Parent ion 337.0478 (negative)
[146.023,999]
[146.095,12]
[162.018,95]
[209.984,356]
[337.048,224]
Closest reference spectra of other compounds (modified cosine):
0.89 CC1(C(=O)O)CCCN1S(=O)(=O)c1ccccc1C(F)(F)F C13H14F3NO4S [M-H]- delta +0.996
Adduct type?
[M-H]-
State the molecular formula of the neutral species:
C12H13F3N2O4S
Proposed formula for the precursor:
C12H12F3N2O4S-
Peak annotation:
209.984 C6H3F3NO2S-; 146.023 C6H3F3N-
What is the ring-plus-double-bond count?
6
Notes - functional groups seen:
carboxylic acid, sulfonamide, pyridine, piperidine, trifluoromethyl
Structure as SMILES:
O=C(O)C1CCCCN1S(=O)(=O)c1cccnc1C(F)(F)F
Which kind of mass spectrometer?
Bruker timsTOF Pro 2
Collision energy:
stepped 20/40/60 eV
CCS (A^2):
164.5
